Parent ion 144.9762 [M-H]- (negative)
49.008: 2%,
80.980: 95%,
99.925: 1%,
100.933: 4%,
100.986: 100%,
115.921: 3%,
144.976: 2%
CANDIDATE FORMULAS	C5H3FO2S (-2.1 ppm)
FORMULA	C5H3FO2S
NEUTRAL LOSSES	CO2 (carbon dioxide) to 100.986
CLASS	Thiophene carboxylic acids and derivatives
GROUPS	carboxylic acid, thiophene, aryl fluoride
SMILES	OC(=O)c1ccc(F)s1
NAME	5-fluorothiophene-2-carboxylic acid
INSTRUMENT	Orbitrap ID-X
COLLISION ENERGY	NCE 20/60 merged
